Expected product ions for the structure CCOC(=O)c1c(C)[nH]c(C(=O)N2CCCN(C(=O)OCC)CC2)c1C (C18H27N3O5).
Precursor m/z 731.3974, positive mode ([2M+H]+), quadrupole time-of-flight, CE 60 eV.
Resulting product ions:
127.0870 = 23 (C6H11N2O+) | 166.0503 = 5 (C8H8NO3+) | 173.1290 = 94 (C8H17N2O2+) | 194.0815 = 100 (C10H12NO3+) | 199.1080 = 9 (C9H15N2O3+) | 320.1593 = 6 (C16H22N3O4+)
